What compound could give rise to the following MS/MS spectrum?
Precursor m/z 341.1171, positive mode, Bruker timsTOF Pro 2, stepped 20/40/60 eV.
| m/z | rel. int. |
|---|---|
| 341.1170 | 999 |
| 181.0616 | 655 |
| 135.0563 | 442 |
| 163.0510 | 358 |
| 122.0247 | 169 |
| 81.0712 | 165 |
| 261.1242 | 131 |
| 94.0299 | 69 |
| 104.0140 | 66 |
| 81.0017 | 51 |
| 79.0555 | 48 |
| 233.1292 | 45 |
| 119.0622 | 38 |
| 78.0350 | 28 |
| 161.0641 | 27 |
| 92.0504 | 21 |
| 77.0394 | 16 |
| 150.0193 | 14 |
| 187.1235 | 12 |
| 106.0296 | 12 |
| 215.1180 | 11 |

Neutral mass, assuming [M+H]+: 341.1171 - 1.0073 = 340.1098 Da.
Mass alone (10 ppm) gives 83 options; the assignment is C15H20N2O5S, error +1.6 ppm, RDBE 7.
Subformula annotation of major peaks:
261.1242 C14H17N2O3+, loss of CH4O2S
181.0616 C8H9N2O3+, loss of C7H12O2S
163.0510 C8H7N2O2+, loss of C7H14O3S
135.0563 C7H7N2O+, loss of C8H14O4S
122.0247 C6H4NO2+, loss of C9H17NO3S
104.0140 C6H2NO+, loss of C9H19NO4S
94.0299 C5H4NO+, loss of C10H17NO4S
81.0712 C6H9+, loss of C9H12N2O5S
81.0017 CH5O2S+, loss of C14H16N2O3
Assign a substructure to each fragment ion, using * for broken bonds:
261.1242 *C1CCCCC1N(C)C(=O)c1cccc(C(=O)O)n1
181.0616 *N(C)C(=O)c1cccc(C(=O)O)n1
163.0510 *C(=O)c1cccc(C(=O)N(*)C)n1
135.0563 *c1cccc(C(=O)N(*)C)n1
The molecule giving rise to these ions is CN(C(=O)c1cccc(C(=O)O)n1)C1CCCCC1S(C)(=O)=O (C15H20N2O5S).
